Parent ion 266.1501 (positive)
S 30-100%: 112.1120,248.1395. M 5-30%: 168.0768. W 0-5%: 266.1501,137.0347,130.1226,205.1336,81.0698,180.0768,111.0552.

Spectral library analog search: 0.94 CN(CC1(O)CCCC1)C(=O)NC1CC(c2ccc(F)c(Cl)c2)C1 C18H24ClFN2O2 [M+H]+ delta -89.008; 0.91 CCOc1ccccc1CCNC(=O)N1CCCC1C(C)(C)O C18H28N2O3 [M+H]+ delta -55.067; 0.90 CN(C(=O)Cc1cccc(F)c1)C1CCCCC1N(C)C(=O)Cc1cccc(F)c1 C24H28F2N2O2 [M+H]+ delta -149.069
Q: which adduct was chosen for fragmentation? [M+H]+
Formulas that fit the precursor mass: C13H19N3O3 (+0.7 ppm), C11H21F2N3S (+1.5 ppm), C10H20FN3O4 (-3.6 ppm), C8H20ClN7O (+3.9 ppm), C7H20N7O2P (+4.6 ppm)
Empirical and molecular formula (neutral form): C13H19N3O3
Neutral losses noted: H2O (water) to 248.1395
Putative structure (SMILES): CN(CC1(O)CCCC1)C(=O)c1cc(C(N)=O)c[nH]1
Which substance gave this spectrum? N2-[(1-hydroxycyclopentyl)methyl]-N2-methyl-1H-pyrrole-2,4-dicarboxamide
Instrument: Orbitrap ID-X
Which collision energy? NCE 20%
